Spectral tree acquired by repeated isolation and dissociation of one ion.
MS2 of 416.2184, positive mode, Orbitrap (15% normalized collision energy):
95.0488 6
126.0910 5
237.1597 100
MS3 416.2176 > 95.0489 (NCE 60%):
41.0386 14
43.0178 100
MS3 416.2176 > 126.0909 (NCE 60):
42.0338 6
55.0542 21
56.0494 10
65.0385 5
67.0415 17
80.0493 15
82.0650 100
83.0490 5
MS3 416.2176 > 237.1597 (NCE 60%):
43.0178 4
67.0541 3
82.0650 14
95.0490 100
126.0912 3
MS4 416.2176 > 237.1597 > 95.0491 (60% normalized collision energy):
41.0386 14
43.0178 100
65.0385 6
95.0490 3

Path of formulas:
C22H30N3O5+ -(C16H23N3O4)-> C6H7O+
C22H30N3O5+ -(C15H18N2O4)-> C7H12NO+
C22H30N3O5+ -(C9H9NO3)-> C13H21N2O2+ -(C7H14N2O)-> C6H7O+
Q: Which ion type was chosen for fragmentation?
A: [M+H]+
Q: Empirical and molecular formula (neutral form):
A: C22H29N3O5
Q: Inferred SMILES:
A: COC(=O)c1c(C)[nH]c(C(=O)N2CCC(CC(=O)NCc3ccc(C)o3)CC2)c1C
